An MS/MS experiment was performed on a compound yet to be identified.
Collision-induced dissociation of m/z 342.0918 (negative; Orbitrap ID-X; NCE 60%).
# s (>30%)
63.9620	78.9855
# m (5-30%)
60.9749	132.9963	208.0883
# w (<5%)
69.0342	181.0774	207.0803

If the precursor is [M-H]-, then M = 342.0918 + 1.0073 = 343.0991 Da.
Taking C17H17N3O3S from the 39 candidates at 5 ppm (0.0 ppm error, RDBE 11).
Fragments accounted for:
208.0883 C13H10N3-, loss of C4H6O3S
132.9963 C4H5O3S-, loss of C13H11N3
78.9855 CH3O2S-, loss of C16H13N3O
63.9620 O2S-, loss of C17H16N3O
60.9749 CHOS-, loss of C16H15N3O2
Verdict: CS(=O)(=O)CCC(=O)Nc1ccc(-n2cnc3ccccc32)cc1 (formula C17H17N3O3S).
